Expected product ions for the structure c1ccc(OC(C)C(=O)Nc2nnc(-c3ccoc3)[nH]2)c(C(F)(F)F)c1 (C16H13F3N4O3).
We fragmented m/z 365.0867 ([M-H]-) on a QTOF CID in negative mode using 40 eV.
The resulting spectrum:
121.0518 2 C5H5N4-
149.0471 35 C6H5N4O-
159.0311 5 C7H3N4O-
161.0226 100 C7H4F3O-
175.0262 5 C7H3N4O2-
175.0629 2 C8H7N4O-
203.0581 28
253.0539 7
